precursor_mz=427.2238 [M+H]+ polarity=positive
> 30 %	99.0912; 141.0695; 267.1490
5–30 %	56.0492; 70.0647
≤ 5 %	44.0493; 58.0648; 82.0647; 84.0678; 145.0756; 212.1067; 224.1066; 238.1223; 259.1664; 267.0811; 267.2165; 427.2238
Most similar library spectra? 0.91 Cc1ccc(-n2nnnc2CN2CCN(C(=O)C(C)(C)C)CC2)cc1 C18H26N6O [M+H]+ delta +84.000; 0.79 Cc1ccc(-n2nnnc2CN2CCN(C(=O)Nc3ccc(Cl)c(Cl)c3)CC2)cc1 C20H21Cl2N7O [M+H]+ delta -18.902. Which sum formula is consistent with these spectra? C25H26N6O. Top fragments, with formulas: 267.1490 C17H19N2O+; 141.0695 C11H9+; 99.0912 C5H11N2+; 70.0647 C4H8N+; 56.0492 C3H6N+. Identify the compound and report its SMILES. Cc1ccc(-n2nnnc2CN2CCN(C(=O)Cc3cccc4ccccc34)CC2)cc1. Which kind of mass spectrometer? Orbitrap ID-X. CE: merged NCE 15/20/60.
